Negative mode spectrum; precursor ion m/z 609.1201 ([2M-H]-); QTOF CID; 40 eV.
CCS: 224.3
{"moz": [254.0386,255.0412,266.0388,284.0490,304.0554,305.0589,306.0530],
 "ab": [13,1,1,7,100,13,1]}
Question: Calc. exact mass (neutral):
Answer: 305.0630
Question: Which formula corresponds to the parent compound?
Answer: C13H14ClF2NO3
Question: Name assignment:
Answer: 4-chloro-3-[4,4-difluoro-3-(hydroxymethyl)piperidine-1-carbonyl]phenol
Question: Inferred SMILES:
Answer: O=C(c1cc(O)ccc1Cl)N1CCC(F)(F)C(CO)C1
